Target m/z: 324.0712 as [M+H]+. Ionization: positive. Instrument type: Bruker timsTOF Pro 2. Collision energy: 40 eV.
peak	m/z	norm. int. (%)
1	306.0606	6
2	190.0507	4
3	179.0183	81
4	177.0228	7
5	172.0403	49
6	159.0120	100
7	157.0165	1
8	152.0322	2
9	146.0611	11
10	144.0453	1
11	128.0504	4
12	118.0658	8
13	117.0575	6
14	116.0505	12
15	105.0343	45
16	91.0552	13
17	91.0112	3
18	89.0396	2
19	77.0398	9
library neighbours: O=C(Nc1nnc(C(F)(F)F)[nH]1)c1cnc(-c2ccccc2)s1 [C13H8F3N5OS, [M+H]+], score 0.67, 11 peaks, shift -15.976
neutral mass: 323.0630
formula: C13H8F3N5O2
fragments: 306.0606 C13H7F3N5O+, 179.0183 C4H2F3N4O+, 172.0403 C10H6NO2+
smiles: O=C(Nc1nnc(C(F)(F)F)[nH]1)c1cc(-c2ccccc2)on1
